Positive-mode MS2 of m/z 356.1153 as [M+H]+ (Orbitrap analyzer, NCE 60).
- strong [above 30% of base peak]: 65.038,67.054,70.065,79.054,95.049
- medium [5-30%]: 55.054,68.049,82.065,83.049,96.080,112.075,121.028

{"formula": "C16H21NO6S", "smiles": "COc1cc(C(=O)O)ccc1S(=O)(=O)N(CC1CCOC1)C1CC1"}
